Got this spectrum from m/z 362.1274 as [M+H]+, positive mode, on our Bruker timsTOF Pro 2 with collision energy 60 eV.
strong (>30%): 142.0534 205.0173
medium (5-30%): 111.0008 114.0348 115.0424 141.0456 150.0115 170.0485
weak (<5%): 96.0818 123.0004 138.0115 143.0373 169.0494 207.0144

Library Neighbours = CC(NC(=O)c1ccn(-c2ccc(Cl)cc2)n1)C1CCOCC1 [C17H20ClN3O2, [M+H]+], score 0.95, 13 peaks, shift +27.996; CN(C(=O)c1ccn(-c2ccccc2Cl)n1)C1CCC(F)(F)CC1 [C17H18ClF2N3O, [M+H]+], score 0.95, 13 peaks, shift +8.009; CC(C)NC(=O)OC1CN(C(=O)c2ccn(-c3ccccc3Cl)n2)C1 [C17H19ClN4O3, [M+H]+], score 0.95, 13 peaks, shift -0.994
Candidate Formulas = C18H20ClN3O3 (+2.2 ppm), C11H14F3N9O2 (-5.9 ppm), C18H23Cl2F2N (+7.1 ppm), C22H20NO2P (-8.4 ppm); 89 CHNOPSFCl formulas within 10 ppm
Formula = C18H20ClN3O3
Smiles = O=C(O)CCC1CCCN(C(=O)c2ccn(-c3cccc(Cl)c3)n2)C1
